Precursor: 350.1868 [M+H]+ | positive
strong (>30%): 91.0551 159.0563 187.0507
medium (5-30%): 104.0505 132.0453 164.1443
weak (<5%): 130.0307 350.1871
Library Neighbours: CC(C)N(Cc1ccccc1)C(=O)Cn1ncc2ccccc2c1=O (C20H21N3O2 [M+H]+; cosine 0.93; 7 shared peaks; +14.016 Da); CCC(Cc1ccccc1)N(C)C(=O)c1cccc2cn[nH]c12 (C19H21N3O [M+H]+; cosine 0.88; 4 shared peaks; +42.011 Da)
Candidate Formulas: C14H23N9S (-0.5 ppm), C21H23N3O2 (+1.4 ppm), C16H23F4N3O (+5.2 ppm), C17H29ClFNO3 (-7.1 ppm); 39 CHNOPSFCl formulas within 10 ppm
Formula: C21H23N3O2
Precursor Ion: C21H24N3O2+
Diagnostic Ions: 91.0551 = benzyl/tropylium
Smiles: CCC(C)N(Cc1ccccc1)C(=O)Cn1ncc2ccccc2c1=O
Instrument: Bruker timsTOF Pro 2
Collision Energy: 20/40/60 eV combined
Ccs: 183.1
